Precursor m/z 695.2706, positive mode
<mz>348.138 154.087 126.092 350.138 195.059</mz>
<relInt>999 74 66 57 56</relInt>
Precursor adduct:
[2M+H]+
Elemental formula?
C17H21N3O3S
Precursor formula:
C34H43N6O6S2+
Annotation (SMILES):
COc1cc2nc(C)sc2cc1NC(=O)CN1CCCCCC1=O
Instrument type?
Bruker timsTOF Pro 2
Energy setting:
stepped 20/40/60 eV
CCS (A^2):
249.5
